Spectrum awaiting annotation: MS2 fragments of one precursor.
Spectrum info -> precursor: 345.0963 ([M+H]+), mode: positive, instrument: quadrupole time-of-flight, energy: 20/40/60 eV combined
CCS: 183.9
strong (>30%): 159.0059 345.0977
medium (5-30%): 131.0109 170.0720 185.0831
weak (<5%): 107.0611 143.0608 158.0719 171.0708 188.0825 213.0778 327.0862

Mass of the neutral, [M+H]+ basis: 345.0963 - 1.0073 = 344.0890 Da
Mass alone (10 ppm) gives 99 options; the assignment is C17H11F3N4O, error +1.5 ppm, RDBE 13.
Fragment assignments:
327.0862 C17H10F3N4+, loss of water (H2O)
159.0059 C7H2F3O+, loss of C10H10N4
131.0109 C6H2F3+, loss of C11H10N4O
The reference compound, Fc1cc(F)cc(F)c1C(=O)Nc1ccc(Nc2ncccn2)cc1, has the formula C17H11F3N4O.
